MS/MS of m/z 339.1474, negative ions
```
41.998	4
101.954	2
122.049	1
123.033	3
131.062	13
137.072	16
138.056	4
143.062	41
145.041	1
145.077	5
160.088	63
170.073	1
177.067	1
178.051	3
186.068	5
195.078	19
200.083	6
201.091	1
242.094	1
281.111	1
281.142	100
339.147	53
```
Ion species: [M-H]-. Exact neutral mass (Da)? 340.1535. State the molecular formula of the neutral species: C18H20N4O3. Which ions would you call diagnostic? 41.998 = cyanate. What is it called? EiM08-43218. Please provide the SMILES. c1ccc2[nH]c(CCNC(=O)Cn3cc(OC)c(=O)cc3C)nc2c1. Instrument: Orbitrap ID-X. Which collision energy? NCE 30.
